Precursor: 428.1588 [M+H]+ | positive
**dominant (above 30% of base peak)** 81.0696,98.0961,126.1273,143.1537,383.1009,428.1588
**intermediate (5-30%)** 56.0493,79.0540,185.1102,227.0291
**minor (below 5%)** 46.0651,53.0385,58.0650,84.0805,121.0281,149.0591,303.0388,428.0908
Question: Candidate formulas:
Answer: C18H23F6N3S (-0.4 ppm), C13H21F4N9OS (-2.5 ppm), C18H35ClNO2PS2 (-4.7 ppm); 88 CHNOPSFCl formulas within 5 ppm
Question: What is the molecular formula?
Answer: C18H23F6N3S
Question: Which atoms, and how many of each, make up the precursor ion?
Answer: C18H24F6N3S+
Question: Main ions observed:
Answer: 383.1009 C16H17F6N2S+; 143.1537 C8H19N2+; 126.1273 C8H16N+; 98.0961 C6H12N+; 81.0696 C6H9+
Question: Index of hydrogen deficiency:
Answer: 6
Question: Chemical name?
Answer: 1-(3,5-Bis(trifluoromethyl)benzyl)-3-((1S,2S)-2-(dimethylamino)cyclohexyl)thiourea
Question: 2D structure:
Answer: CN(C)C1CCCCC1NC(=S)NCc1cc(C(F)(F)F)cc(C(F)(F)F)c1
Question: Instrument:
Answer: Orbitrap ID-X
Question: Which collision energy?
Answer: stepped or merged NCE 20/30/60
